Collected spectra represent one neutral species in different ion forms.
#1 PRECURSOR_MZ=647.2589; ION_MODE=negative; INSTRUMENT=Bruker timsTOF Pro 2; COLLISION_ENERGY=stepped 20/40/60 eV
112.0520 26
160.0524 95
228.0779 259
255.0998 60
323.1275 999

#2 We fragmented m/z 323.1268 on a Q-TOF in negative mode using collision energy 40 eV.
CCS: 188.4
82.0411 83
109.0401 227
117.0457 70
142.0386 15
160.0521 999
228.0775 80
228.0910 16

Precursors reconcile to 324.1331 from 647.2589 as [2M-H]-, 324.1341 from 323.1268 as [M-H]-.
Question: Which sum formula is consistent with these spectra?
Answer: C16H16N6O2
Question: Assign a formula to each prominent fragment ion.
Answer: from the [2M-H]- precursor, 323.1275 C16H15N6O2-, 255.0998 C12H11N6O-, 228.0779 C12H10N3O2-, 160.0524 C8H6N3O-
Question: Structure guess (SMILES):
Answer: Cc1nc(CNC(=O)c2cccc(-c3noc(C4CC4)n3)c2)n[nH]1
